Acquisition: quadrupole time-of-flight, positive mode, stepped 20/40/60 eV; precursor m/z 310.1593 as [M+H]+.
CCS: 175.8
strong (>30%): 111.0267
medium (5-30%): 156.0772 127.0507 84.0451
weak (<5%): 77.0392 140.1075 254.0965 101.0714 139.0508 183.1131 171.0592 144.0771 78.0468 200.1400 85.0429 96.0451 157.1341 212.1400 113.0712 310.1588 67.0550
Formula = C15H23N3O2S
Smiles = Cc1ccc(CNC(=O)NC2CC(=O)N(C(C)(C)C)C2)s1
Name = 1-(1-tert-butyl-5-oxopyrrolidin-3-yl)-3-[(5-methylthiophen-2-yl)methyl]urea
